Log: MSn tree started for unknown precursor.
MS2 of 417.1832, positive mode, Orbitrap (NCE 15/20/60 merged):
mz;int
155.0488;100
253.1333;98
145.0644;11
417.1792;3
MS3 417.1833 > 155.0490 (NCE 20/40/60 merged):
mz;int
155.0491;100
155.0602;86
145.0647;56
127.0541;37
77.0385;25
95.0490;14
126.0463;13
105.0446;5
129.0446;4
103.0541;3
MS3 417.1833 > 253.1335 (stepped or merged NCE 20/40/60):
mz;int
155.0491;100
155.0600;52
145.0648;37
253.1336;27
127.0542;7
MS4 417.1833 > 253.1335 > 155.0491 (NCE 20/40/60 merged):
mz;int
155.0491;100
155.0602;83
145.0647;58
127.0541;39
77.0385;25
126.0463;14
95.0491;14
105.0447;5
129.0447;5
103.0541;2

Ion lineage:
C23H22FN6O+ -(C12H15FN6)-> C11H7O+
C23H22FN6O+ -(C7H5FN4)-> C16H17N2O+ -(C5H10N2)-> C11H7O+
Adduct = [M+H]+
Formula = C23H21FN6O
Smiles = O=C(c1cccc2ccccc12)N1CCN(Cc2nnnn2-c2cccc(F)c2)CC1
